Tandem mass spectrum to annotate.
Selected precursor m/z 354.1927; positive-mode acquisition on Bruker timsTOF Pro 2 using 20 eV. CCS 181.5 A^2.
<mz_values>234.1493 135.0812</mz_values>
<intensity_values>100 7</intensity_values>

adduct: [M+H]+
neutral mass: 353.1852
fragments: 234.1493 C14H20NO2+, 135.0812 C9H11O+
formula: C19H23N5O2
rdbe: 11
smiles: COc1ccc(CCN2CC(OC)CC2c2nnc3cnccn23)cc1
